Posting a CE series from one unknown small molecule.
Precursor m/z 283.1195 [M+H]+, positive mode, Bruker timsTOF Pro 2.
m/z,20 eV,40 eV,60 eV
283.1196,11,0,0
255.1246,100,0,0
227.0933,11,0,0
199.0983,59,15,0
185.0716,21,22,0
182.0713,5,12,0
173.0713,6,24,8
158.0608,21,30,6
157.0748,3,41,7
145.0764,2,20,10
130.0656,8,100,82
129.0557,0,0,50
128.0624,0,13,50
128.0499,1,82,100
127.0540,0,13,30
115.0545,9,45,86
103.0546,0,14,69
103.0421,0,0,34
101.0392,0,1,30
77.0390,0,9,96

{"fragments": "255.1246 C14H15N4O+; 227.0933 C12H11N4O+; 185.0716 C11H9N2O+; 173.0713 C10H9N2O+; 157.0748 C10H9N2+; 145.0764 C9H9N2+; 77.0390 C6H5+", "formula": "C15H14N4O2", "smiles": "CCc1nc(Cn2nc(-c3ccccc3)ccc2=O)no1"}
